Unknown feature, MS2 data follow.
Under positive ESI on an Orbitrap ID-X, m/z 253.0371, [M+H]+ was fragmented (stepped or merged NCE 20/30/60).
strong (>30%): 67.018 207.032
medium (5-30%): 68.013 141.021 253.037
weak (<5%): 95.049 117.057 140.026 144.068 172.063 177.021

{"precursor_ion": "C11H10ClN2O3+", "formula": "C11H9ClN2O3", "rdbe": "8", "groups": "carboxylic acid; lactam; benzene ring; aryl chloride", "smiles": "O=C(O)CC1=NN(c2cccc(Cl)c2)C(=O)C1"}
